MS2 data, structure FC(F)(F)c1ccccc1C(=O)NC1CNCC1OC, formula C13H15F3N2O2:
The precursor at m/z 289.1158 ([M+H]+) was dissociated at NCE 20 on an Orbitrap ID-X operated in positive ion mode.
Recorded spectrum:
	289.1159|100%
	257.0894|23%
	190.0472|2%
	173.0209|6%
	170.0409|7%
	100.0753|10%
	68.0491|47%
